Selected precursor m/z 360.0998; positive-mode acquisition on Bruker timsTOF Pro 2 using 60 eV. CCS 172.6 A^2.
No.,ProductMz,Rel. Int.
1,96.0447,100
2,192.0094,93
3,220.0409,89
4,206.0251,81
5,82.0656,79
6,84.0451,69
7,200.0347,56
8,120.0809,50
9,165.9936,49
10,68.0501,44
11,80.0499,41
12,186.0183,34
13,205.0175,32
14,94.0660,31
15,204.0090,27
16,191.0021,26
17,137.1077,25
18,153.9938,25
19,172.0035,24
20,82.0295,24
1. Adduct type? [M+H]+
2. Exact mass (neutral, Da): 359.0915
3. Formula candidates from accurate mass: C10H11F6N7O (-1.1 ppm), C21H9N7 (+1.6 ppm), C15H16F3N3O2S (+2.8 ppm), C16H15FN5O2P (-6.2 ppm), C15H22NO5PS (-8.7 ppm); 108 CHNOPSFCl formulas within 10 ppm
4. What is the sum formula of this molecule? C15H16F3N3O2S
5. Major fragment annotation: 220.0409 C9H9F3NS+, 206.0251 C8H7F3NS+, 192.0094 C7H5F3NS+, 165.9936 C5H3F3NS+, 96.0447 C5H6NO+, 84.0451 C4H6NO+, 82.0656 C5H8N+, 68.0501 C4H6N+
6. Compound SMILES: Cc1nc(C)c(C(=O)N2CCC(c3nc(C(F)(F)F)cs3)CC2)o1
7. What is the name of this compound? 1-(2,4-dimethyl-1,3-oxazole-5-carbonyl)-4-[4-(trifluoromethyl)-1,3-thiazol-2-yl]piperidine
